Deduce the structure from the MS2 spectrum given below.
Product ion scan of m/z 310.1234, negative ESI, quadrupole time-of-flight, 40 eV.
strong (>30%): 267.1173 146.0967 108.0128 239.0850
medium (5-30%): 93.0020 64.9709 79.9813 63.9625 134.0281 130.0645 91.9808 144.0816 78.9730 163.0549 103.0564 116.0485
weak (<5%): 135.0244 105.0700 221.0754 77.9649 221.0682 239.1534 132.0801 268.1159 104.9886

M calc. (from [M-H]-): 310.1234 + 1.0073 = 311.1307 Da
With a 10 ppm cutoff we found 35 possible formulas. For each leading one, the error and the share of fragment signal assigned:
C12H15F2N7O +0.2 ppm, 77%
C14H21N3O3S +1.0 ppm, 98%
C8H22N7O2PS +4.3 ppm, 94%
C15H22NO4P +6.5 ppm, 82%
The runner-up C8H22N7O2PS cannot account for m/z 130.0645, which C14H21N3O3S explains as C9H8N-.
Scoring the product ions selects C14H21N3O3S (mass error +1.0 ppm, RDBE 6).
Assign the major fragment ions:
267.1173 C13H19N2O2S-, loss of isocyanic acid (CHNO)
239.0850 C11H15N2O2S-, loss of C3H5NO
146.0967 C10H12N-, loss of C4H8N2O3S
134.0281 C4H8NO2S-, loss of C10H12N2O
108.0128 C2H6NO2S-, loss of C12H14N2O
93.0020 C2H5O2S-, loss of C12H15N3O
79.9813 H2NO2S-, loss of C14H18N2O
64.9709 HO2S-, loss of C14H19N3O
63.9625 O2S-, loss of C14H20N3O
Annotated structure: 2-(2-ethanesulfonamidoethyl)-1,2,3,4-tetrahydroisoquinoline-1-carboxamide (C14H21N3O3S), CCS(=O)(=O)NCCN1CCc2ccccc2C1C(N)=O
